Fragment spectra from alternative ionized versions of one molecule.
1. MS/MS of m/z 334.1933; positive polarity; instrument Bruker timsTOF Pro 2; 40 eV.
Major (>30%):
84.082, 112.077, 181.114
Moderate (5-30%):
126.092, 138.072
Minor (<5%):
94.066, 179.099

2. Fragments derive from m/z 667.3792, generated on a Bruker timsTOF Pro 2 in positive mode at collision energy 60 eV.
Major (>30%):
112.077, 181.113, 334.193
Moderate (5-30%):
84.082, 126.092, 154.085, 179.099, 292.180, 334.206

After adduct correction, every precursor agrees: 333.1860 from 334.1933 as [M+H]+, 333.1860 from 667.3792 as [2M+H]+.
Question: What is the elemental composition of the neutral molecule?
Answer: C18H24FN3O2
Question: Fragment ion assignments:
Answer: from the [2M+H]+ precursor, 334.193 C18H25FN3O2+; 181.113 C10H14FN2+; 126.092 C7H12NO+; 112.077 C6H10NO+; 84.082 C5H10N+
Question: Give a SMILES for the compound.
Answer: CC(=O)N1CCC(C(=O)N2CCN(c3ccccc3F)CC2)CC1
